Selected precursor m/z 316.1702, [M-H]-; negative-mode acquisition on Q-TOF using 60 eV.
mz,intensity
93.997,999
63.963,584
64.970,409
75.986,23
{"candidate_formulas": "C14H27N3O3S (+0.5 ppm), C14H25ClFN5 (-2.4 ppm), C11H26ClF2N5O (-6.0 ppm), C14H24FN3O4 (+7.5 ppm), C12H26F3N3OS (+8.2 ppm); 20 CHNOPSFCl formulas within 10 ppm", "formula": "C14H27N3O3S", "precursor_ion": "C14H26N3O3S-", "fragments": "93.997 CH4NO2S-, 64.970 HO2S-, 63.963 O2S-", "groups": "amide; sulfonamide; pyrrolidine", "name": "({2-[2-(cyclohexylmethyl)pyrrolidin-1-yl]-2-oxoethyl}sulfamoyl)(methyl)amine", "smiles": "CNS(=O)(=O)NCC(=O)N1CCCC1CC1CCCCC1"}
